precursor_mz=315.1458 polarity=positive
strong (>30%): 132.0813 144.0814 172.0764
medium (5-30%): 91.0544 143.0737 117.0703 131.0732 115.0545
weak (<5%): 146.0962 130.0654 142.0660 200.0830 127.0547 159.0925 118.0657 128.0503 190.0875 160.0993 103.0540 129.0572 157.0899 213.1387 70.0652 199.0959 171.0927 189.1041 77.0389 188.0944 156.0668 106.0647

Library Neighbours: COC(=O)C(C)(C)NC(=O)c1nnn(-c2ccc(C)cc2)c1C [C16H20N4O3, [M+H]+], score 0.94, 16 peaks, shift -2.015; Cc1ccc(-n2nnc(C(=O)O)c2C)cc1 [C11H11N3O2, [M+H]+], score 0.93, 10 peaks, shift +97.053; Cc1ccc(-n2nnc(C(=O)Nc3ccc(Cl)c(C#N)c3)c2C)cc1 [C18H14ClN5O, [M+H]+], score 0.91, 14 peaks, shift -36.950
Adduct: [M+H]+
Neutral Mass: 314.1379
Formula: C16H18N4O3
Precursor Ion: C16H19N4O3+
Smiles: Cc1ccc(-n2nnc(C(=O)NC(C(=O)O)C3CC3)c2C)cc1
Instrument: Bruker timsTOF Pro 2
Collision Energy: 40 eV
Ccs: 177.7
